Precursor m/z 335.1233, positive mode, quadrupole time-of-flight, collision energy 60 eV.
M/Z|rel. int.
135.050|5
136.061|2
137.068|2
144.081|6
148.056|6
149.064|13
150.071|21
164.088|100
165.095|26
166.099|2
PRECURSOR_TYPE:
[M+H]+
Calc. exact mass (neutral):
334.1151
Elemental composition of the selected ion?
C17H20FN2O2S+
Identify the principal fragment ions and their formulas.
164.088 C10H11FN+, 150.071 C9H9FN+, 148.056 C9H7FN+
m/z 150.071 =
C9H9FN+
Loss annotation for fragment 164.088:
C7H9NO2S
Neutral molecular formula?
C17H19FN2O2S
Compute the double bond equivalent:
9
Structural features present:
aniline nitrogen; sulfonamide; benzene ring; aryl fluoride
2D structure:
c1(C)cc(F)c2c(c1)CCCN2Cc1ccccc1S(N)(=O)=O
